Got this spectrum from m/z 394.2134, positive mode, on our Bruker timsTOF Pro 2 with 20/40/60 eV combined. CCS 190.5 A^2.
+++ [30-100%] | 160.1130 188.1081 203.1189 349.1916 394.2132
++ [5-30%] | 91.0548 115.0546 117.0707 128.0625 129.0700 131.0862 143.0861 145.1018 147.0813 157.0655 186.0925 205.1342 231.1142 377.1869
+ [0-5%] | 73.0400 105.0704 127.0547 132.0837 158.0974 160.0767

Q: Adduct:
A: [M+H]+
Q: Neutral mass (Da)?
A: 393.2052
Q: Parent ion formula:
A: C23H28N3O3+
Q: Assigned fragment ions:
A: 349.1916 C22H25N2O2+; 203.1189 C12H15N2O+; 188.1081 C12H14NO+; 160.1130 C11H14N+; 143.0861 C11H11+
Q: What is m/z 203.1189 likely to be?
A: C12H15N2O+
Q: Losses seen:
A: CH3NO (formamide (or NH3 + CO)) to 349.1916
Q: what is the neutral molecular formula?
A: C23H27N3O3
Q: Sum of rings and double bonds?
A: 12
Q: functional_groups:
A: amide, urea, benzene ring, piperidine
Q: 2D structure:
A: NC(=O)C1(c2ccccc2)CCN(C(=O)NCC2CCOc3ccccc32)CC1
